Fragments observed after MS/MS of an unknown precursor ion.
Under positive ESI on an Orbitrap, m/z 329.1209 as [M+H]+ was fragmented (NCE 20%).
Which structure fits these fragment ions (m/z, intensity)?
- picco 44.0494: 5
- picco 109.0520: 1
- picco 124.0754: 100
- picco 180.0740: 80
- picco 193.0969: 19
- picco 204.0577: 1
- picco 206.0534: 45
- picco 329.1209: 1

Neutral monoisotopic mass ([M+H]+): 329.1209 - 1.0073 = 328.1136 Da
Taking C14H15F3N4O2 from the 32 candidates at 5 ppm (-3.3 ppm error, RDBE 8).
The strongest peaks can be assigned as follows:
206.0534 C7H7F3N3O+, loss of C7H9NO
193.0969 C10H13N2O2+, loss of C4H3F3N2
180.0740 C6H9F3N3+, loss of C8H7NO2
124.0754 C7H10NO+, loss of C7H6F3N3O
44.0494 C2H6N+, loss of C12H10F3N3O2
Rough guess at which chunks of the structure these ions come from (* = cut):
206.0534 *C(=O)NCCn1ccc(C(F)(F)F)n1
193.0969 *CCNC(=O)Nc1cccc(OC)c1
180.0740 *NCCn1ccc(C(F)(F)F)n1
124.0754 *Nc1cccc(OC)c1
Formula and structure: C14H15F3N4O2; COc1cccc(NC(=O)NCCn2ccc(C(F)(F)F)n2)c1
